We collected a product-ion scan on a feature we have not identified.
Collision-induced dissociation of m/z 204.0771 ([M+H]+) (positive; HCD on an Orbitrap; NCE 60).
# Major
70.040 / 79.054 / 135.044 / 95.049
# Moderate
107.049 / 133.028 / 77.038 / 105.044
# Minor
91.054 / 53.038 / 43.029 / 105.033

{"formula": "C10H9N3O2", "groups": "carboxylic acid, benzene ring", "smiles": "O=C(O)c1ccccc1Cn1cncn1"}
